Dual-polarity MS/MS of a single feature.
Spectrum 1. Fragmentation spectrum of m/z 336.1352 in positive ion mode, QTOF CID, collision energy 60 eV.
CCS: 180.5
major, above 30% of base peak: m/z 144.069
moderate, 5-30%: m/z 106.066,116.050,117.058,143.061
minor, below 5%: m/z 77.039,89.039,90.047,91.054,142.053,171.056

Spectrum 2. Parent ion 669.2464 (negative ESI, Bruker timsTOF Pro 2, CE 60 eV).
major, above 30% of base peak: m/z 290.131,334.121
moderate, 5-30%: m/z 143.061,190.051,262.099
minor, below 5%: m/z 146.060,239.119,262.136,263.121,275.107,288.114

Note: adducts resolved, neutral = 335.1279 from 336.1352 as [M+H]+, 335.1268 from 669.2464 as [2M-H]-.
{"formula": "C19H17N3O3", "fragments": "from the [M+H]+ precursor, 144.069 C9H8N2+, 143.061 C9H7N2+, 117.058 C8H7N+, 116.050 C8H6N+, 106.066 C7H8N+", "smiles": "O=C(O)CCc1ccc(NC(=O)c2ccc(-n3ccnc3)cc2)cc1"}
